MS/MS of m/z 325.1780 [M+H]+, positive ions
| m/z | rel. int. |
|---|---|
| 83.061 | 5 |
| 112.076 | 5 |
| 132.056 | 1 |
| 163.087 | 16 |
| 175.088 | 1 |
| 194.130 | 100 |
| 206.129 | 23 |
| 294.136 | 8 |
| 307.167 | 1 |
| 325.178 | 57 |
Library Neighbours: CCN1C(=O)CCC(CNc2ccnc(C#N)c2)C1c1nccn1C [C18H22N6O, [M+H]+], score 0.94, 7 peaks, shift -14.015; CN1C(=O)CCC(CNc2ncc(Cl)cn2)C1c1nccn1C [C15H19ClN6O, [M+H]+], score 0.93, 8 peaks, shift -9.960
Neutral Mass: 324.1699
Formula: C17H20N6O
Fragments: 294.136 C16H16N5O+; 206.129 C11H16N3O+; 194.130 C10H16N3O+; 163.087 C9H11N2O+; 83.061 C4H7N2+
Groups: lactam, nitrile, pyridine, imidazole
Smiles: CN1C(=O)CCC(CNc2cnccc2C#N)C1c1nccn1C
Instrument: Bruker timsTOF Pro 2
Collision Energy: 20 eV
Ccs: 175.5
